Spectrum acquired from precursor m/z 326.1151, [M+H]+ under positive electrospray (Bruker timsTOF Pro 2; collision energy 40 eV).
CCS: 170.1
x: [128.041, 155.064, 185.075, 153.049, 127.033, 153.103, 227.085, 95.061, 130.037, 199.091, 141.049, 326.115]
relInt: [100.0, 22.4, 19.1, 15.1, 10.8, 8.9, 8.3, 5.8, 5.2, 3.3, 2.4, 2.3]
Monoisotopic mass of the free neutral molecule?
325.1072
Precursor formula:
C12H19F3N3O2S+
Write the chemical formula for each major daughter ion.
227.085 C10H15N2O2S+
Calculated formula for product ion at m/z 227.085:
C10H15N2O2S+
Going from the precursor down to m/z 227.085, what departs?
C2H4F3N
Proposed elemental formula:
C12H18F3N3O2S
What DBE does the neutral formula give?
4
What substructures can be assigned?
amide, methoxy, thioether, imidazole, trifluoromethyl
Candidate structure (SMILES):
COCCn1c(SCC(=O)NCC(F)(F)F)nc(C)c1C
Can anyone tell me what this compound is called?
2-{[1-(2-methoxyethyl)-4,5-dimethyl-1H-imidazol-2-yl]sulfanyl}-N-(2,2,2-trifluoroethyl)acetamide
